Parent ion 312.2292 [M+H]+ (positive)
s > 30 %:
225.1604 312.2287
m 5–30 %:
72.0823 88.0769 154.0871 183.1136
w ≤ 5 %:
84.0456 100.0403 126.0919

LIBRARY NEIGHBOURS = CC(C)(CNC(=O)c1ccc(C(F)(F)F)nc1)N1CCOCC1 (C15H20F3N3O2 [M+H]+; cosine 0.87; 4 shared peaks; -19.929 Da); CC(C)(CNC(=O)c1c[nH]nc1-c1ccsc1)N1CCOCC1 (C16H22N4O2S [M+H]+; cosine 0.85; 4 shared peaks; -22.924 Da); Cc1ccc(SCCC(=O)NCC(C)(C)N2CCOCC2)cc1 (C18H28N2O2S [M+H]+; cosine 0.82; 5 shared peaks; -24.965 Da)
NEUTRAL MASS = 311.2209
CANDIDATE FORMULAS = C16H29N3O3 (+3.3 ppm), C10H30N7O2P (+6.6 ppm), C21H29NO (-9.6 ppm); 12 CHNOPSFCl formulas within 10 ppm
FORMULA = C16H29N3O3
FRAGMENTS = 225.1604 C12H21N2O2+; 183.1136 C9H15N2O2+; 154.0871 C8H12NO2+; 88.0769 C4H10NO+; 72.0823 C4H10N+
GROUPS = amide, lactam, tertiary amine, morpholine
SMILES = CC(C)N1CC(C(=O)NCC(C)(C)N2CCOCC2)CC1=O
INSTRUMENT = Bruker timsTOF Pro 2
COLLISION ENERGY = 20/40/60 eV combined
CCS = 174.8
